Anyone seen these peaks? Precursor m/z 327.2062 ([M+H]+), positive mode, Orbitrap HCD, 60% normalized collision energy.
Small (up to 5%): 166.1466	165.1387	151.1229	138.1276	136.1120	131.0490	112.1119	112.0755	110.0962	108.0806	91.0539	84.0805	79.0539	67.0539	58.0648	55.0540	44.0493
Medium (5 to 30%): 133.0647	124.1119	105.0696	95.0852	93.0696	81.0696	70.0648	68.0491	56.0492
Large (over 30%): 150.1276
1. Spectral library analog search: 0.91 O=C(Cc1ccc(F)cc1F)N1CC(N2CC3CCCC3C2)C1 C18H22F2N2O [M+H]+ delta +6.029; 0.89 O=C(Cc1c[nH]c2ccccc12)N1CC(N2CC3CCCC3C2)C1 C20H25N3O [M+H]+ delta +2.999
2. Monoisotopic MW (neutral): 326.1994
3. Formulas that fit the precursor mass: C12H30N4O4S (+0.5 ppm), C15H27ClN6 (+1.1 ppm), C20H26N2O2 (-1.5 ppm), C13H23FN8O (+3.2 ppm); 13 CHNOPSFCl formulas within 5 ppm
4. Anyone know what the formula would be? C20H26N2O2
5. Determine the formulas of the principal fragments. 150.1276 C10H16N+; 133.0647 C9H9O+; 124.1119 C8H14N+; 105.0696 C8H9+; 95.0852 C7H11+; 81.0696 C6H9+; 70.0648 C4H8N+; 56.0492 C3H6N+
6. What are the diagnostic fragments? 70.0648 = pyrrolinium (proline/pyrrolidine immonium)
7. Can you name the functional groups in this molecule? amide; tertiary amine; benzene ring; pyrrolidine
8. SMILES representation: O=C(C1CCc2ccccc2O1)N1CC(N2CC3CCCC3C2)C1
